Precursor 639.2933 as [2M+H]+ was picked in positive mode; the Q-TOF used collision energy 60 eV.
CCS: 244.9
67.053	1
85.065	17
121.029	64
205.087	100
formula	C17H21NO5
smiles	O=C(O)C1CCCN1C(=O)c1ccc(OCC2CCCO2)cc1
